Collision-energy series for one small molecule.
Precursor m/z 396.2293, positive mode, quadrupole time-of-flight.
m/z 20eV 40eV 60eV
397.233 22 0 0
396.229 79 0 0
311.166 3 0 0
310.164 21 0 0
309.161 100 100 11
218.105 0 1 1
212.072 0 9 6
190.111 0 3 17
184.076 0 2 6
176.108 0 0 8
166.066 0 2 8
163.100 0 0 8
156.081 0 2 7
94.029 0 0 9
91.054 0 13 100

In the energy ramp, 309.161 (C19H21N2O2+) starts as the base peak and 91.054 (C7H7+) ends as it.
1. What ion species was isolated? [M+H]+
2. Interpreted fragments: 309.161 C19H21N2O2+, 190.111 C11H14N2O+, 91.054 C7H7+
3. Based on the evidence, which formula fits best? C23H29N3O3
4. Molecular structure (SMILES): O=C(c1ccnc(OCc2ccccc2)c1)N1CCCCC1CN1CCOCC1
5. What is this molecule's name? 4-({1-[2-(benzyloxy)pyridine-4-carbonyl]piperidin-2-yl}methyl)morpholine
